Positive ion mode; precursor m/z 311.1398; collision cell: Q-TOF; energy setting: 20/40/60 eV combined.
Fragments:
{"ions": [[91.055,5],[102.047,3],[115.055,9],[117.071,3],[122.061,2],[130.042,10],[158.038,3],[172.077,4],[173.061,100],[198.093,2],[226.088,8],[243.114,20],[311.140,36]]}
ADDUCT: [M+H]+
FORMULA: C18H18N2O3
SMILES: CCc1ccc2occ(C(=O)NCc3cnc(C4CC4)o3)c2c1
NAME: N-[(2-cyclopropyl-1,3-oxazol-5-yl)methyl]-5-ethyl-1-benzofuran-3-carboxamide
